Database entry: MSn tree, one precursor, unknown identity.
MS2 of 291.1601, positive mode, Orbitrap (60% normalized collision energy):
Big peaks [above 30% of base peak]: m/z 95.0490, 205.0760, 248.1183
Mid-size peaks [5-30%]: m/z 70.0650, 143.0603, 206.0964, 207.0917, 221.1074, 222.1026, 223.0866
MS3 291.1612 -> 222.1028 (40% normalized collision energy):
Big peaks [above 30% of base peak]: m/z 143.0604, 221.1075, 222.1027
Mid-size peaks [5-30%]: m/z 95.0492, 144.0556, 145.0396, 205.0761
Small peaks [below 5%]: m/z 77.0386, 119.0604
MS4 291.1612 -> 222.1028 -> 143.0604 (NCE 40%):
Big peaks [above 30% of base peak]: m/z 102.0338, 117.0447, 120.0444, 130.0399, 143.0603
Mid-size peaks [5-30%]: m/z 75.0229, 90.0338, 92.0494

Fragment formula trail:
C18H19N4+ -(C4H7N)-> C14H12N3+
Fragmented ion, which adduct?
[M+H]+
Formula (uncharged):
C18H18N4
SMILES:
c1(-c2ccccc2)nc(N2CCNCC2)nc2ccccc12
